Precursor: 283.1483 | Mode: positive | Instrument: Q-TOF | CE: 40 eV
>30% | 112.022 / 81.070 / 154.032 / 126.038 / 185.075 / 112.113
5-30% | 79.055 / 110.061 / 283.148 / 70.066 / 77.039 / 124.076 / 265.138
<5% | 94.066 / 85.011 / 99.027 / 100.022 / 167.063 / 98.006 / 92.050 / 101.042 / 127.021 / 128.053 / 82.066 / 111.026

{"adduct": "[M+H]+", "formula": "C14H22N2O2S", "name": "N-methyl-3-(4-methyl-1,3-thiazol-5-yl)-N-[(1r,4r)-4-hydroxycyclohexyl]propanamide", "smiles": "c1(CCC(=O)N(C)C2CCC(O)CC2)scnc1C"}
